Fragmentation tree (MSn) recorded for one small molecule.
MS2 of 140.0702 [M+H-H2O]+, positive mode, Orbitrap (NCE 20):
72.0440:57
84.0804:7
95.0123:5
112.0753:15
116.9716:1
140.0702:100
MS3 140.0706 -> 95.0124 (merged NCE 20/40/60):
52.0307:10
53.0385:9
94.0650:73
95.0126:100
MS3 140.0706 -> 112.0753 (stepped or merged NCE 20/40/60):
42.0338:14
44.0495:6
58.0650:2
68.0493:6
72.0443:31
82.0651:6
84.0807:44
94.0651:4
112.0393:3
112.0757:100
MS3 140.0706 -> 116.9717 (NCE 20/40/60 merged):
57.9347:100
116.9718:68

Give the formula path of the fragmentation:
C7H10NO2+ -(C2H7N)-> C5H3O2+
C7H10NO2+ -(CO)-> C6H10NO+
Formula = C7H11NO3
Smiles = CN(C)C(=O)C1CC1C(=O)O
